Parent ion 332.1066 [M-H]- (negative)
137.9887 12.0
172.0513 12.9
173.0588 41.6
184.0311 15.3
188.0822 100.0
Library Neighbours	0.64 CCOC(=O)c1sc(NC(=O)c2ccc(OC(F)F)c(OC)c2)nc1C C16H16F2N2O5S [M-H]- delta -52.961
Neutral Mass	333.1147
Formula	C16H19N3O3S
Precursor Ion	C16H18N3O3S-
Fragments	184.0311 C7H8N2O2S-; 137.9887 C5H2N2OS-
Rdbe	9
Groups	ester, amide, aniline nitrogen, benzene ring, thiazole
Smiles	CCOC(=O)c1sc(NC(=O)c2ccc(N(C)C)cc2)nc1C
Instrument	Orbitrap ID-X
Collision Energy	NCE 60%
